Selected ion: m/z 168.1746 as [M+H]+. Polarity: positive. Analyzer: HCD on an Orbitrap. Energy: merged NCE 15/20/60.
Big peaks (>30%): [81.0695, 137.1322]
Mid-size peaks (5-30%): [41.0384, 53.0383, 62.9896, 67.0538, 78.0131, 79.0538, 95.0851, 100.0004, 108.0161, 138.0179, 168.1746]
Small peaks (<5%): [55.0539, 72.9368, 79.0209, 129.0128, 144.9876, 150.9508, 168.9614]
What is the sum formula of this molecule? C11H21N
NP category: Terpenoids / Monoterpenoids
Structure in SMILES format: CNC1(C)C2CCC(C2)C1(C)C
Q: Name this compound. N,2,3,3-tetramethylbicyclo[2.2.1]heptan-2-amine
Isolated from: Wettsteinia inversa
